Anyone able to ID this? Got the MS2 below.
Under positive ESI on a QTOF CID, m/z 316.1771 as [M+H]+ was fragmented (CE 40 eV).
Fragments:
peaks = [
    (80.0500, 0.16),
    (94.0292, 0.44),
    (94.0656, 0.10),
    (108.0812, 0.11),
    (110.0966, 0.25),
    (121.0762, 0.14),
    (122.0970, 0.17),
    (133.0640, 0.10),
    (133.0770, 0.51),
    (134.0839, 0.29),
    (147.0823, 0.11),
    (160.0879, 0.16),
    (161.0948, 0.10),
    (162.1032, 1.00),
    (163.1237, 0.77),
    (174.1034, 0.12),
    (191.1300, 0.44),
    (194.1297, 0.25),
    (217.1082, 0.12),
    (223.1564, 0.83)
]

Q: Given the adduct [M+H]+, what is the neutral mass? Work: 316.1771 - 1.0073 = 315.1698 Da.
At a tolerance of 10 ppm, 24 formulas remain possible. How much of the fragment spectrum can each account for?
C16H21N5O2 +0.9 ppm, 100%
C13H22FN5O3 -2.7 ppm, 94%
C11H22ClN9 +3.7 ppm, 94%
C14H26N3O3P -4.3 ppm, 94%
Fragment-based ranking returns C16H21N5O2; error = +0.9 ppm, RDBE = 9.
Explained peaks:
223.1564 C11H19N4O+, loss of C5H3NO
191.1300 C10H15N4+, loss of C6H7NO2
163.1237 C10H15N2+, loss of C6H7N3O2
162.1032 C9H12N3+, loss of C7H10N2O2
134.0839 C8H10N2+, loss of C8H12N3O2
133.0770 C8H9N2+, loss of C8H13N3O2
94.0292 C5H4NO+, loss of C11H18N4O
The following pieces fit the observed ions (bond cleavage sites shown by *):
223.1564 *N1CC(c2nc(COC)n[nH]2)C(C2CC2)C1
191.1300 *Cc1n[nH]c(C2CN(*)CC2C2CC2)n1
94.0292 *C(=O)c1ccc[nH]1
Top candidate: 5-[(3R,4R)-4-cyclopropyl-1-(1H-pyrrole-2-carbonyl)pyrrolidin-3-yl]-3-(methoxymethyl)-1H-1,2,4-triazole, C16H21N5O2, SMILES COCc1n[nH]c(C2CN(C(=O)c3ccc[nH]3)CC2C2CC2)n1
